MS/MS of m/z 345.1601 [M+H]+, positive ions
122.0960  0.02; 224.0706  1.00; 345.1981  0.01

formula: C22H20N2O2
smiles: Cc1cccc(C)c1NC(=O)c1ccccc1NC(=O)c1ccccc1
instrument: Orbitrap ID-X
collision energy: 20% (normalized)
